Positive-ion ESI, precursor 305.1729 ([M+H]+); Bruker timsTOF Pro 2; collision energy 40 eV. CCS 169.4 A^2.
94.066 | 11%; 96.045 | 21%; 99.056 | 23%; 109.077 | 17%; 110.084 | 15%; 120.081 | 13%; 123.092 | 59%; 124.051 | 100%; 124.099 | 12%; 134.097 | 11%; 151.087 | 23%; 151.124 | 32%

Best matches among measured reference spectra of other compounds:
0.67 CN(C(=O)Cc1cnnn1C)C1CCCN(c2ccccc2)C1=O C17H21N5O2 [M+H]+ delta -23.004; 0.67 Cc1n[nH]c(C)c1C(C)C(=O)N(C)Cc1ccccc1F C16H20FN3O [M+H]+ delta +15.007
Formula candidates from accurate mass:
C19H25FS (-1.6 ppm), C14H20N6O2 (+2.8 ppm), C16H26F2OS (-5.3 ppm); 24 CHNOPSFCl formulas within 10 ppm
Predicted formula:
C14H20N6O2
Moieties:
amide, pyrazole
Give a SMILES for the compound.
Cc1c(C(=O)NC2CCCC2Oc2cnn(C)c2)nnn1C
What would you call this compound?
1,5-dimethyl-N-[(1S,2R)-2-[(1-methyl-1H-pyrazol-4-yl)oxy]cyclopentyl]-1H-1,2,3-triazole-4-carboxamide
